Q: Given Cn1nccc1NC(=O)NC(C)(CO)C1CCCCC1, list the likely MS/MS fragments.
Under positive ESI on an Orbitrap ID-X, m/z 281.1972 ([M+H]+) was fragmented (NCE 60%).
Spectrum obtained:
"m/z","I(rel)","Ion"
"57.045","4",""
"71.060","4","C3H7N2+"
"81.045","12","C4H5N2+"
"81.070","7","C6H9+"
"83.048","5","C3H5N3+"
"96.056","4","C4H6N3+"
"98.072","100","C4H8N3+"
"124.051","35","C5H6N3O+"
